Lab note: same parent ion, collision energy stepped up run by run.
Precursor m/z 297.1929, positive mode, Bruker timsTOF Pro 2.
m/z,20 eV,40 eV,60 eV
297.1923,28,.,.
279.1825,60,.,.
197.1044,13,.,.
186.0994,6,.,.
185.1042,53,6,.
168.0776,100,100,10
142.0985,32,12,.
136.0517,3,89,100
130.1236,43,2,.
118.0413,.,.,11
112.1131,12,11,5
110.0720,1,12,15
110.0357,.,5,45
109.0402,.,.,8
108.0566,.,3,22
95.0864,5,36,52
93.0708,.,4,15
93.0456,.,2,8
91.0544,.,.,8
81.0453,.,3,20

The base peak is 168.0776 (C7H10N3O2+) when the collision energy is low and 136.0517 (C6H6N3O+) when it is high.
Adduct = [M+H]+
Fragments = 279.1825 C14H23N4O2+, 197.1044 C8H13N4O2+, 185.1042 C7H13N4O2+, 168.0776 C7H10N3O2+, 142.0985 C6H12N3O+, 136.0517 C6H6N3O+, 130.1236 C7H16NO+, 118.0413 C6H4N3+
Formula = C14H24N4O3
Smiles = COCCn1ccc(NC(=O)NCC2CCCCC2O)n1
